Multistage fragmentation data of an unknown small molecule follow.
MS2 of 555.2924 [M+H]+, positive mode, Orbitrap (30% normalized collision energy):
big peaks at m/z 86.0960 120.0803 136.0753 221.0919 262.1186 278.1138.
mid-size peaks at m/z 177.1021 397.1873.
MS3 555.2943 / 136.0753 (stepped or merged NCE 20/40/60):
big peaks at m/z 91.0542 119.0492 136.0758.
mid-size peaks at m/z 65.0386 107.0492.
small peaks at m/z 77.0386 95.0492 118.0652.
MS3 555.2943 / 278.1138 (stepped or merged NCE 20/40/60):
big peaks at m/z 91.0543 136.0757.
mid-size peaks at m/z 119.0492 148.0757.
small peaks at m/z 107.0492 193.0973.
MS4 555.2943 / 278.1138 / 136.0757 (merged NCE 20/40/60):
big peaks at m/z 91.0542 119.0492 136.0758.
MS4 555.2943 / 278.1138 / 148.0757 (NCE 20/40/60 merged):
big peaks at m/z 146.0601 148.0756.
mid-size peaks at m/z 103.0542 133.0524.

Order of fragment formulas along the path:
C28H39N6O6+, minus C20H29N5O5 gives C8H10NO+
C28H39N6O6+, minus C15H23N3O2 gives C13H16N3O4+, minus C5H6N2O3 gives C8H10NO+
C28H39N6O6+, minus C15H23N3O2 gives C13H16N3O4+, minus C4H6N2O3 gives C9H10NO+
Formula: C28H38N6O6. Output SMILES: CC(C)CC(NC(=O)C(Cc1ccccc1)NC(=O)CNC(=O)CNC(=O)C(N)Cc1ccc(O)cc1)C(N)=O. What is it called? Leu-Enkephalin amide.
